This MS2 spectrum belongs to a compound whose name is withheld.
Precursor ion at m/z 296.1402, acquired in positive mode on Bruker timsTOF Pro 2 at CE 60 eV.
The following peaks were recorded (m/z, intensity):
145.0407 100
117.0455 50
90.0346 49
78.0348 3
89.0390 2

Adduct [M+H]+ -> M = 296.1402 - 1.0073 = 295.1329 Da
Taking C17H17N3O2 from the 22 candidates at 10 ppm (+2.9 ppm error, RDBE 11).
The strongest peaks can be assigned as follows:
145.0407 C8H5N2O+, loss of C9H13NO
117.0455 C7H5N2+, loss of C10H13NO2
90.0346 C6H4N+, loss of C11H14N2O2
Substructure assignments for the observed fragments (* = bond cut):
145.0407 *C(=O)c1cnn2ccccc12
117.0455 *c1cnn2ccccc12
90.0346 *Nc1ccccc1*
Hence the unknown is COCCc1ccccc1NC(=O)c1cnn2ccccc12, corresponding to C17H17N3O2.
